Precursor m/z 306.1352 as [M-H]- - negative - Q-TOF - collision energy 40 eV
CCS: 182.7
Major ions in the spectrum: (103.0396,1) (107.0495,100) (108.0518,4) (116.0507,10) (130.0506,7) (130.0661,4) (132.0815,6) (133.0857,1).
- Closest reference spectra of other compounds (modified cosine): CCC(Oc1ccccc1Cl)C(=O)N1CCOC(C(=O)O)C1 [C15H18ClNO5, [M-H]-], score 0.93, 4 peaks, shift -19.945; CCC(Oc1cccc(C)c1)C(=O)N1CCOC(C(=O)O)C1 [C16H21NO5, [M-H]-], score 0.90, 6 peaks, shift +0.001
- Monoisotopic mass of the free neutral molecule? 307.1420
- Which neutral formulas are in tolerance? C12H17F4N5 (+1.5 ppm), C16H21NO5 (+1.6 ppm), C13H22FNO6 (-2.1 ppm), C7H20F3N7OS (+7.4 ppm), C13H25NO5S (-9.3 ppm); 24 CHNOPSFCl formulas within 10 ppm
- What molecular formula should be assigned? C16H21NO5
- Fragmentation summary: 132.0815 C9H10N-, 130.0661 C9H8N-, 130.0506 C5H8NO3-, 116.0507 C8H6N-, 107.0495 C7H7O-
- Which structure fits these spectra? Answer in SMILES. CCC(Oc1ccccc1C)C(=O)N1CCOC(C(=O)O)C1
- Compound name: 4-[2-(2-methylphenoxy)butanoyl]morpholine-2-carboxylic acid
